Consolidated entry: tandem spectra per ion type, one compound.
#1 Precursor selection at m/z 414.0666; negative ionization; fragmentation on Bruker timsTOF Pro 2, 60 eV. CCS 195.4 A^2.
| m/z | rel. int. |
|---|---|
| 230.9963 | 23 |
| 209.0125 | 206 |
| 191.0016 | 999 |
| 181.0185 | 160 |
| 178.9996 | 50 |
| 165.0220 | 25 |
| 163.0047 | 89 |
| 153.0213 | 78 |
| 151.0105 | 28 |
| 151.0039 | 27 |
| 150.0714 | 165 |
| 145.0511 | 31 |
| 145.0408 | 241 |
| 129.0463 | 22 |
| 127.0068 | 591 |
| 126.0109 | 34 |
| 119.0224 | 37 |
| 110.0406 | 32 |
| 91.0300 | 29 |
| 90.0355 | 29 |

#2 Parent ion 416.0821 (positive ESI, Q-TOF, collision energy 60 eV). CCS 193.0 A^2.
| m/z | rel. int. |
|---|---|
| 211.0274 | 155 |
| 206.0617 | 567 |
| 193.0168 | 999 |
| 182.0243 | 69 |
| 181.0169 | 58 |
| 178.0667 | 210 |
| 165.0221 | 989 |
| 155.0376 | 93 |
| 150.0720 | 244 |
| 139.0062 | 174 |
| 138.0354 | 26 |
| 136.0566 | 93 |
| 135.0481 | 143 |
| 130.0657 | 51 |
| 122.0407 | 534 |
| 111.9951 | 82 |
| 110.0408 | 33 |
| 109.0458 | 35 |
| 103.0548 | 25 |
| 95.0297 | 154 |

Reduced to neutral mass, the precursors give 415.0739 from 414.0666 as [M-H]-, 415.0748 from 416.0821 as [M+H]+.
What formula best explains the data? C20H15ClFN3O4
For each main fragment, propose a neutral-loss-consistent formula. from the [M-H]- precursor, 209.0125 C9H6ClN2O2-; 191.0016 C9H4ClN2O-; 153.0213 C7H6ClN2-; 150.0714 C9H9FN-; 145.0408 C8H5N2O-
Can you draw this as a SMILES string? O=C(OCc1cc(=O)n2cc(Cl)ccc2n1)C1CCN(c2ccc(F)cc2)C1=O
Proposed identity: {7-chloro-4-oxo-4H-pyrido[1,2-a]pyrimidin-2-yl}methyl 1-(4-fluorophenyl)-2-oxopyrrolidine-3-carboxylate
